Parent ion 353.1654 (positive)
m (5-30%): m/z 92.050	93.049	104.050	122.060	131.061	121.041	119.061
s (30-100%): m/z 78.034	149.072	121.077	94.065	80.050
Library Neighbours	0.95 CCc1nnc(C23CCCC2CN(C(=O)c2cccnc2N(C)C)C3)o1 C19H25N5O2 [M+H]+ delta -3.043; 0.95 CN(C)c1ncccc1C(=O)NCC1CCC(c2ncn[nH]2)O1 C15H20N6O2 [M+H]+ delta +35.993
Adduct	[M+H]+
Neutral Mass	352.1569
Formula	C16H24N4O3S
Rdbe	7
Smiles	C1CCC(NS(=O)(=O)C2CN(C(=O)c3cccnc3N(C)C)C2)C1
Instrument	Bruker timsTOF Pro 2
Collision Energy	60 eV
Ccs	188.3
